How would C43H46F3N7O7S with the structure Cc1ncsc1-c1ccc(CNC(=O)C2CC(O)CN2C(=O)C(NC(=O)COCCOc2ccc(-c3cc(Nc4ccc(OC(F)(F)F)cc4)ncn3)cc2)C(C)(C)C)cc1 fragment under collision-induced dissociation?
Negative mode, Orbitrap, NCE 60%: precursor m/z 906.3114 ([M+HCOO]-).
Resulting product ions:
strong (>30%): 346.079
medium (5-30%): 84.990 [CF3O-] 117.034 252.038 260.082 277.084 304.058 344.063
weak (<5%): 152.071 174.038 225.028 345.072
